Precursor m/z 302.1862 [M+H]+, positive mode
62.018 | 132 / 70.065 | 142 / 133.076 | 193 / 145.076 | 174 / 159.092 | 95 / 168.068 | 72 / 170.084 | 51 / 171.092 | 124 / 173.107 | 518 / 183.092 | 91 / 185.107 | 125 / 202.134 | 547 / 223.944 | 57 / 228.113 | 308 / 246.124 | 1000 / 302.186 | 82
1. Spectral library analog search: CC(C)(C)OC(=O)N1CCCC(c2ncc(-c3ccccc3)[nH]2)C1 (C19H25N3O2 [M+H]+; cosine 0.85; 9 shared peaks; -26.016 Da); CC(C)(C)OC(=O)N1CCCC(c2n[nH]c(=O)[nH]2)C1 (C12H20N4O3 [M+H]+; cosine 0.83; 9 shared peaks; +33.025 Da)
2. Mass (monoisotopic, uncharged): 301.1790
3. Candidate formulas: C17H23N3O2 (-0.3 ppm), C12H24ClN7 (+2.5 ppm), C14H24FN3O3 (-4.1 ppm); 10 CHNOPSFCl formulas within 5 ppm
4. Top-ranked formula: C17H23N3O2
5. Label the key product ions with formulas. 246.124 C13H16N3O2+, 202.134 C12H16N3+, 173.107 C11H13N2+
6. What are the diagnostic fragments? 70.065 = pyrrolinium (proline/pyrrolidine immonium)
7. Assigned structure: Cn1c(C2CCN(C(=O)OC(C)(C)C)C2)nc2ccccc21
8. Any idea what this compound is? tert-butyl 3-(1-methyl-1H-1,3-benzodiazol-2-yl)pyrrolidine-1-carboxylate
9. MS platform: Orbitrap ID-X, MSn scans merged into one pseudo-MS2
10. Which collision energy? merged NCE 15/20/40/60
